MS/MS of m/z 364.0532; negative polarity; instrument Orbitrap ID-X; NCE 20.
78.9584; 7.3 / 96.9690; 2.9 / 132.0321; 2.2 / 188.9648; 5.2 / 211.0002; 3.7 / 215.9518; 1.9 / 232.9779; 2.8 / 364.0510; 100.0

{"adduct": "[M-H]-", "formula": "C16H16ClN3O3S", "rdbe": "10", "groups": "amide; aniline nitrogen; sulfonamide; benzene ring; aryl chloride", "name": "Indapamide", "smiles": "CC1Cc2ccccc2N1NC(=O)c1ccc(Cl)c(S(N)(=O)=O)c1"}
